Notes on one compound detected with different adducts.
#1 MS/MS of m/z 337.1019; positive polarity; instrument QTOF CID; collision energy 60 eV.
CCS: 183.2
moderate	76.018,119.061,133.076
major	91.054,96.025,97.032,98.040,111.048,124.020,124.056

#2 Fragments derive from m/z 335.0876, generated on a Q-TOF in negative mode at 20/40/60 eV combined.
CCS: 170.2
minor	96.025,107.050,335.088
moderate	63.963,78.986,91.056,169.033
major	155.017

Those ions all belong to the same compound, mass 336.0946 from 337.1019 as [M+H]+; 336.0949 from 335.0876 as [M-H]-.
{"formula": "C16H17FN2O3S", "fragments": "from the [M+H]+ precursor, 133.076 C8H9N2+; 124.020 C6H3FNO+; 98.040 C5H5FN+; 96.025 C5H3FN+; 91.054 C7H7+", "smiles": "Cc1ccc(S(=O)(=O)CC(C)NC(=O)c2ccncc2F)cc1"}
